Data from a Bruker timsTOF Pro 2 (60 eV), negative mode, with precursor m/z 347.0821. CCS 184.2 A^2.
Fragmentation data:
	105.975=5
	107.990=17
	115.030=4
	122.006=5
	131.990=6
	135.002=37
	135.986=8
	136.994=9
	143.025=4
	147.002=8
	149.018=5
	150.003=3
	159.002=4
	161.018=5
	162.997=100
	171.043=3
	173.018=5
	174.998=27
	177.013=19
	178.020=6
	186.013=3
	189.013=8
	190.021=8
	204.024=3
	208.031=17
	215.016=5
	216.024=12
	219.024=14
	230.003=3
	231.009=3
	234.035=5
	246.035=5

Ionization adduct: [M-H]-
Uncharged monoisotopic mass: 348.0892
State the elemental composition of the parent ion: C15H15N4O4S-
Assign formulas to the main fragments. 219.024 C10H7N2O2S-, 216.024 C10H6N3OS-, 208.031 C9H8N2O2S-, 190.021 C9H6N2OS-, 189.013 C9H5N2OS-, 177.013 C8H5N2OS-, 174.998 C8H3N2OS-, 147.002 C7H3N2S-
Determine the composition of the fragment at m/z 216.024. C10H6N3OS-
What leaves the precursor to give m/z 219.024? C5H8N2O2
Formula: C15H16N4O4S
Index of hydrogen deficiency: 10
Which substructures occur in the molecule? amide; methoxy; thiophene; pyrimidine
SMILES: COCc1nc(OC)c2c(C)c(C(=O)Nc3conc3C)sc2n1
